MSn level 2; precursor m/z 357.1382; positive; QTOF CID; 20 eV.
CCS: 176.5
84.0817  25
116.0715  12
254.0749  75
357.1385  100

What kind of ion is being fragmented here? [M+H]+
Candidate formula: C17H22ClFN2O3
Which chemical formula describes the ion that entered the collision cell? C17H23ClFN2O3+
Key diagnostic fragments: 84.0817 = tetrahydropyridinium (piperidine type)
Candidate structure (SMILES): CCN(CC(=O)O)C1CCN(C(=O)Cc2ccc(F)cc2Cl)CC1
